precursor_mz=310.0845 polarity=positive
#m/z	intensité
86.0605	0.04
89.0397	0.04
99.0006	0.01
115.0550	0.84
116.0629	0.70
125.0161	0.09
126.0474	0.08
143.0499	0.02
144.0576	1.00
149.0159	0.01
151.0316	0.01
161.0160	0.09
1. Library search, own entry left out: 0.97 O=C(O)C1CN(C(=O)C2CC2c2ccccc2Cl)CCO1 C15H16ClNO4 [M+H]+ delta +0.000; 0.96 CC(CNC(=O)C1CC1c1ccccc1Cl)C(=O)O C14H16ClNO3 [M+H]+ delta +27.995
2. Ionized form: [M+H]+
3. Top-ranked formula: C15H16ClNO4
4. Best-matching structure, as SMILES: O=C(O)C1CN(C(=O)C2CC2c2cccc(Cl)c2)CCO1
5. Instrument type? Bruker timsTOF Pro 2
6. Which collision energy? 60 eV
7. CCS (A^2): 169.9
